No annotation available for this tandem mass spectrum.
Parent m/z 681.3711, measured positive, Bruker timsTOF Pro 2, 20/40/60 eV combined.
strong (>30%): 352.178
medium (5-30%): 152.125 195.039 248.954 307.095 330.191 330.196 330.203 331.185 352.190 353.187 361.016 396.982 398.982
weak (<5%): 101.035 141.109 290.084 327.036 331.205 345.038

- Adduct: [2M+Na]+
- Which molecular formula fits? C19H24FN3O
- Please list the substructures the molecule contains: amide; benzene ring; pyrrolidine; pyrazole; aryl fluoride
- Output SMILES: Cc1ccc(F)c(CC(=O)N2CC(c3cnn(C)c3)C(C)(C)C2)c1
